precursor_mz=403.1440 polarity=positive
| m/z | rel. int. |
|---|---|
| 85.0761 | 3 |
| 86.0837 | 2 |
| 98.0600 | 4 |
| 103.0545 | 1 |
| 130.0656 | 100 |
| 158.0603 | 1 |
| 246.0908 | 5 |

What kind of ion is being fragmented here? [M+H]+. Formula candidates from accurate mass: C19H22N4O4S (+1.4 ppm), C14H23ClN8O2S (+3.5 ppm), C14H20F2N8O2S (-7.6 ppm), C14H25ClF6N2S (+9.0 ppm); 161 CHNOPSFCl formulas within 10 ppm. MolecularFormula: C19H22N4O4S. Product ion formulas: 246.0908 C9H16N3O3S+, 130.0656 C9H8N+, 98.0600 C5H8NO+. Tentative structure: C1CN(C(=O)Cc2c[nH]c3ccccc23)CCN1S(=O)(=O)c1c(C)noc1C. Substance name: 1-{4-[(3,5-dimethyl-1,2-oxazol-4-yl)sulfonyl]piperazin-1-yl}-2-(1H-indol-3-yl)ethan-1-one. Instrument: Bruker timsTOF Pro 2. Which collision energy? 40 eV. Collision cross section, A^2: 195.0.
